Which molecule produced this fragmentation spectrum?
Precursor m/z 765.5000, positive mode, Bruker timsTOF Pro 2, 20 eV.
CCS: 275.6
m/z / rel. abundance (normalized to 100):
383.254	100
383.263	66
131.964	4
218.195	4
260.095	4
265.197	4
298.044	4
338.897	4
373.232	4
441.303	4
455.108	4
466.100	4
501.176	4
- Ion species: [2M+H]+
- exact_mass_neutral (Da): 382.2481
- Write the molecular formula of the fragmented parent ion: C42H61N12O2+
- What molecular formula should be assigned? C21H30N6O
- Functional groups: tertiary amine; urea; pyridine; piperidine; pyrazole
- Annotation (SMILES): Cc1cc(C)n(-c2ccc(CNC(=O)NC3CCN(CC4CC4)CC3)cn2)n1
- Compound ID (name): 1-[1-(cyclopropylmethyl)piperidin-4-yl]-3-{[6-(3,5-dimethyl-1H-pyrazol-1-yl)pyridin-3-yl]methyl}urea
